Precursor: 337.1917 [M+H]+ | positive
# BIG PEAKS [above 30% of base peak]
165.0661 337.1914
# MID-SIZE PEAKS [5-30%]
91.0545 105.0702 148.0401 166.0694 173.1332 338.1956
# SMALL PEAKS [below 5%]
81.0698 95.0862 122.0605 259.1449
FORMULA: C21H24N2O2
FRAGMENTS: 259.1449 C15H19N2O2+, 173.1332 C13H17+, 165.0661 C8H9N2O2+, 148.0401 C8H6NO2+, 105.0702 C8H9+, 95.0862 C7H11+, 91.0545 C7H7+
SMILES: NC(=O)c1cccc(C(=O)NCC2(c3ccccc3)CCCCC2)c1
INSTRUMENT: Bruker timsTOF Pro 2
COLLISION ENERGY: 20 eV
CCS: 184.6
